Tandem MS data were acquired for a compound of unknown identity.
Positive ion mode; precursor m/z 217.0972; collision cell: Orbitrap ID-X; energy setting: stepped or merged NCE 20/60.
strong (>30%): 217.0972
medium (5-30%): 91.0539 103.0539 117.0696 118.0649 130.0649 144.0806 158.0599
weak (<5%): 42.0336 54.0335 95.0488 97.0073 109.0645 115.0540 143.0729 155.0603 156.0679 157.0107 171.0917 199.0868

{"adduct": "[M+H]+", "formula": "C12H12N2O2", "smiles": "Cc1cccc(-c2nc(C(=O)O)c(C)[nH]2)c1"}
